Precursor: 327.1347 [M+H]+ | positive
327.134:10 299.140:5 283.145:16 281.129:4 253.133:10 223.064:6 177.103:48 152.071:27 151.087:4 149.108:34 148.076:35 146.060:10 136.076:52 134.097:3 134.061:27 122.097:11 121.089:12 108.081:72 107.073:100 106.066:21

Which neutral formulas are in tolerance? C18H24ClFS (+0.9 ppm), C18H18N2O4 (+2.4 ppm), C16H15FN6O (-5.3 ppm); 56 CHNOPSFCl formulas within 10 ppm
What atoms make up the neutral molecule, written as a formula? C18H18N2O4
Identify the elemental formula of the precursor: C18H19N2O4+
What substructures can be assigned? carboxylic acid; amide; benzene ring; pyridine
Structure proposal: Cc1cc(C(=O)N2CCOc3ccccc3C2C(=O)O)cc(C)n1
Which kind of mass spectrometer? Bruker timsTOF Pro 2
Collision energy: 40 eV
CCS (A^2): 180.3
